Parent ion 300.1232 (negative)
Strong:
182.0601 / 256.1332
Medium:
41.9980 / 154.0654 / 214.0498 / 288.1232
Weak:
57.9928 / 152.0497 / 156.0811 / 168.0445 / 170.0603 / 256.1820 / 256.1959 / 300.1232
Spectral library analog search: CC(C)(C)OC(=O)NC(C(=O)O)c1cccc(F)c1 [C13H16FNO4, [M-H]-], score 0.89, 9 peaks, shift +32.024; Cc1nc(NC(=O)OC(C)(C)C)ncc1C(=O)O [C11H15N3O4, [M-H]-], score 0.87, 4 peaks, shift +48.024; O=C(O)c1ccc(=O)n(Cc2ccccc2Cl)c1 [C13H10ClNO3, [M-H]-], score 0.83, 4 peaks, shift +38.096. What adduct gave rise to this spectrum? [M-H]-. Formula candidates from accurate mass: C15H21F2NOS (-2.4 ppm), C7H21Cl2N9 (+2.6 ppm), C17H19NO4 (-3.1 ppm), C8H21FN5O4P (-3.5 ppm), C10H24NO7P (+4.8 ppm); 15 CHNOPSFCl formulas within 5 ppm. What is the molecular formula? C17H19NO4. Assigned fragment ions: 256.1332 C16H18NO2-, 214.0498 C12H8NO3-, 182.0601 C12H8NO-. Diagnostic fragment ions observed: 41.9980 = cyanate. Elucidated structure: c1(C(NC(=O)OC(C)(C)C)C(=O)O)ccc2ccccc2c1. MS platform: Orbitrap ID-X. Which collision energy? NCE 15.
